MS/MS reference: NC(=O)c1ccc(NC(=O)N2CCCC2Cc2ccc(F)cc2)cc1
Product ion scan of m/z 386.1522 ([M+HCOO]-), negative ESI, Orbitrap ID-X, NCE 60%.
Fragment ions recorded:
**> 30 %** 92.0506 135.0567
**5–30 %** 117.0461
**≤ 5 %** 41.9983 44.9980
